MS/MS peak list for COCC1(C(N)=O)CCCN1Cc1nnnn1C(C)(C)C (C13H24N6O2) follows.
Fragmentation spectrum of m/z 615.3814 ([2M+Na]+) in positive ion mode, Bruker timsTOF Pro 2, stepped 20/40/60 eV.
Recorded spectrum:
[193.096,134]
[235.118,32]
[263.124,295]
[319.186,1000]
CCS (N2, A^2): 239.9
